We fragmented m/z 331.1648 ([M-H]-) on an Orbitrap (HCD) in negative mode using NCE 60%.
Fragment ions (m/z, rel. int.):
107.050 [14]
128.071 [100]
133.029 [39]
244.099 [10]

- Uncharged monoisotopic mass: 332.1736
- Give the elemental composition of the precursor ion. C18H23N2O4-
- Interpreted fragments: 133.029 C8H5O2-; 128.071 C6H10NO2-; 107.050 C7H7O-
- Which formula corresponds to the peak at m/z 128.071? C6H10NO2-
- Interpret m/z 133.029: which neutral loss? C10H18N2O2
- What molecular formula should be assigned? C18H24N2O4
- Calc. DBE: 8
- Key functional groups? amide, phenol, benzene ring, piperidine, morpholine
- Proposed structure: O=C(Cc1cccc(O)c1)N1CCC(C(=O)N2CCOCC2)CC1
